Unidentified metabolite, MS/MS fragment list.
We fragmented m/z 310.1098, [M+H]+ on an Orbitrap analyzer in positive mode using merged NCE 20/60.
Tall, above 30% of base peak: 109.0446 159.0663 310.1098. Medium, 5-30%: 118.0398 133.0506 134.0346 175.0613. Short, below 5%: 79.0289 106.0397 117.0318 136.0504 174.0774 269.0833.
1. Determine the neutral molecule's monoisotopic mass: 309.1026
2. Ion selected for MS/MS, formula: C16H13FN5O+
3. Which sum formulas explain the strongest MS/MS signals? 174.0774 C8H8N5+; 118.0398 C6H4N3+; 109.0446 C7H6F+
4. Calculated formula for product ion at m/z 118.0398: C6H4N3+
5. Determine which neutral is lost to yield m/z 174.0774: C8H5FO
6. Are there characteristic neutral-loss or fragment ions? 109.0446 = fluorobenzyl
7. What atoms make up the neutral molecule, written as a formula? C16H12FN5O
8. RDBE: 13
9. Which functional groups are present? benzene ring; pyridine; aryl fluoride
10. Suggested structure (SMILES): Cc1nnc2ccc(-c3noc(Cc4ccc(F)cc4)n3)cn12
11. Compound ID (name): 5-[(4-FLUOROPHENYL)METHYL]-3-{3-METHYL-[1,2,4]TRIAZOLO[4,3-A]PYRIDIN-6-YL}-1,2,4-OXADIAZOLE
